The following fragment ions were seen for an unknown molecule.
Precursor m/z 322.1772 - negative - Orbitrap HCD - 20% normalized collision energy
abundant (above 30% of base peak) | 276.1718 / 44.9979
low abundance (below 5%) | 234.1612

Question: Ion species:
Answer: [M+HCOO]-
Question: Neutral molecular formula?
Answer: C15H23N3O2
Question: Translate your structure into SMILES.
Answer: CNCCCC(=O)NC(C)c1cccc(NC(C)=O)c1
